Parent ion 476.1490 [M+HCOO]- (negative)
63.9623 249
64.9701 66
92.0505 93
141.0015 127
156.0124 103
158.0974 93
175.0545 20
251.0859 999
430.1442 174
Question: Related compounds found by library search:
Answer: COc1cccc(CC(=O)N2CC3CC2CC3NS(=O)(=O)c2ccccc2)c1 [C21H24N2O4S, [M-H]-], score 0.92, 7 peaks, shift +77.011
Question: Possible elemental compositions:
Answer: C21H25N3O5S (-1.6 ppm), C25H17N7O (+3.1 ppm), C18H27Cl2N5O3 (+3.9 ppm), C18H26FN3O6S (-4.3 ppm); 90 CHNOPSFCl formulas within 5 ppm
Question: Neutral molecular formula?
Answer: C21H25N3O5S
Question: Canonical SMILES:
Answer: COc1cc(NC(=O)N2CC3CC2CC3NS(=O)(=O)c2ccccc2)cc(OC)c1
Question: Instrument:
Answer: Orbitrap ID-X, MSn scans merged into one pseudo-MS2
Question: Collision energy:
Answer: NCE 15/20/40/60 merged
